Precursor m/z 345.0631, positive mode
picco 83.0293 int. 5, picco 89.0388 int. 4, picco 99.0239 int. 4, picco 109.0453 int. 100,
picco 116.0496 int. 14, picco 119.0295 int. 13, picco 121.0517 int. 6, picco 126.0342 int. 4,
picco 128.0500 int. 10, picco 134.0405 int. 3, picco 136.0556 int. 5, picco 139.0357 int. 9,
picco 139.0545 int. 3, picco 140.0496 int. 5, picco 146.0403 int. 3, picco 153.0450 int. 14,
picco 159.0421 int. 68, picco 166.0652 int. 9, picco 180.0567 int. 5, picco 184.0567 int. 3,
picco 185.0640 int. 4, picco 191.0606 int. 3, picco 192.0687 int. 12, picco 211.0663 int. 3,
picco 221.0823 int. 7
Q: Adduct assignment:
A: [M+H]+
Q: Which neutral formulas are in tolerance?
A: C13H11F3N4O2S (+1.0 ppm), C15H15ClF2N2OS (-1.0 ppm), C11H8N10O2S (+1.7 ppm); 122 CHNOPSFCl formulas within 10 ppm
Q: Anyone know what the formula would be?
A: C13H11F3N4O2S
Q: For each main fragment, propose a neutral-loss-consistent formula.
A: 159.0421 C8H6F3+; 139.0357 C8H5F2+; 119.0295 C8H4F+; 109.0453 C7H6F+; 89.0388 C7H5+
Q: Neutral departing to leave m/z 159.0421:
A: C5H6N4O2S
Q: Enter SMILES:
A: [nH]1nc(C)c(C#N)c1NS(=O)(=O)Cc1ccccc1C(F)(F)F
Q: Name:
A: N-(4-cyano-3-methyl-1H-pyrazol-5-yl)-1-[2-(trifluoromethyl)phenyl]methanesulfonamide
Q: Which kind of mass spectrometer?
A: Bruker timsTOF Pro 2
Q: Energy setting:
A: 60 eV
Q: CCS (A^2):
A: 168.0
